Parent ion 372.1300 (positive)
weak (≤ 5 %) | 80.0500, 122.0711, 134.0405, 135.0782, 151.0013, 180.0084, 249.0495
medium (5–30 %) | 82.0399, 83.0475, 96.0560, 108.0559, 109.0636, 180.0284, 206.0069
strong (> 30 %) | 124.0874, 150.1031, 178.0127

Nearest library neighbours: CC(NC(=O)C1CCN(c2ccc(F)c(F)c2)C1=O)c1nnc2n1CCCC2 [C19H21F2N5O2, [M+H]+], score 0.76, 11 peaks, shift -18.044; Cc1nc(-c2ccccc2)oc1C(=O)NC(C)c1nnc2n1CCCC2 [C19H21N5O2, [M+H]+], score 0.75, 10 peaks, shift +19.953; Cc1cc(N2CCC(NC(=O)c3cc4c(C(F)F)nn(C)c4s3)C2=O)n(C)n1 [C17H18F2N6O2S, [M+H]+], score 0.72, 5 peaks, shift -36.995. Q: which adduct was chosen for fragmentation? [M+H]+. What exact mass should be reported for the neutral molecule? 371.1216. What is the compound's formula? C18H18FN5OS. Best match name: 2-(2-fluorophenyl)-N-(1-{5H,6H,7H,8H-[1,2,4]triazolo[4,3-a]pyridin-3-yl}ethyl)-1,3-thiazole-5-carboxamide. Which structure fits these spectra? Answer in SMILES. CC(NC(=O)c1cnc(-c2ccccc2F)s1)c1nnc2n1CCCC2. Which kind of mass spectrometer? Bruker timsTOF Pro 2. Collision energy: 60 eV. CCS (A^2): 193.8.
